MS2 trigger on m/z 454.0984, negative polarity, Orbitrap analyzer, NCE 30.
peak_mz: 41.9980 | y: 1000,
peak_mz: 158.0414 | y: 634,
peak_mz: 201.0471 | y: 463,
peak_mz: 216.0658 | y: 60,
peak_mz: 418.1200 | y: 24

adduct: [M+Cl]-
neutral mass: 419.1293
candidate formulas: C20H19F2N3O5 (-0.7 ppm), C14H27ClFN3O6S (-0.7 ppm), C17H26ClF4NO2S (-4.5 ppm); 95 CHNOPSFCl formulas within 5 ppm
formula: C20H19F2N3O5
fragments: 216.0658 C12H10NO3-; 41.9980 CNO-
smiles: C(=O)(Nc1ccc(OC(F)F)cc1)NC1CC(=O)N(c2ccc3c(c2)OCCO3)C1
